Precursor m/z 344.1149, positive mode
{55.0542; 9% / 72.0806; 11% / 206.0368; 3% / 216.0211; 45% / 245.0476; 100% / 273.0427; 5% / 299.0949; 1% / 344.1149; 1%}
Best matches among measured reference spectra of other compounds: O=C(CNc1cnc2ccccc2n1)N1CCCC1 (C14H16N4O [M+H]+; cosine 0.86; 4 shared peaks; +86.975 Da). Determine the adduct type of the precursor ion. [M+H]+. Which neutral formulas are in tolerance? C15H18FNO7 (+2.6 ppm), C17H18N3O3P (-2.8 ppm), C18H18ClN3O2 (-3.3 ppm), C15H21NO6S (-3.9 ppm); 35 CHNOPSFCl formulas within 5 ppm. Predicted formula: C18H18ClN3O2. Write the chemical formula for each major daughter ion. 245.0476 C13H10ClN2O+, 216.0211 C12H7ClNO+, 72.0806 C4H10N+. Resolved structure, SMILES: O=C(CNC(=O)c1cncc(-c2ccc(Cl)cc2)c1)NCC1CC1. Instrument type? Orbitrap ID-X. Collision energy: NCE 30.
